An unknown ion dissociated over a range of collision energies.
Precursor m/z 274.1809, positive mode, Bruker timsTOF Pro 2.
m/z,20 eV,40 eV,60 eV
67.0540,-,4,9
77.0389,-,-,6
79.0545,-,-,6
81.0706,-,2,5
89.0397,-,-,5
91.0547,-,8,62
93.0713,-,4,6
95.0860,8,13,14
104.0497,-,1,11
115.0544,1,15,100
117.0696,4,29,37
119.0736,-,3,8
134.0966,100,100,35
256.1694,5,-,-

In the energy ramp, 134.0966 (C9H12N+) starts as the base peak and 115.0544 (C9H7+) ends as it.
1. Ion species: [M+H]+
2. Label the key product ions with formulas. 134.0966 C9H12N+, 117.0696 C9H9+, 115.0544 C9H7+, 104.0497 C7H6N+, 95.0860 C7H11+, 91.0547 C7H7+
3. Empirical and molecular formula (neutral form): C17H23NO2
4. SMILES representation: O=C(CC1(O)CCCCC1)NC1(c2ccccc2)CC1
5. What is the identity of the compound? 2-(1-hydroxycyclohexyl)-N-(1-phenylcyclopropyl)acetamide
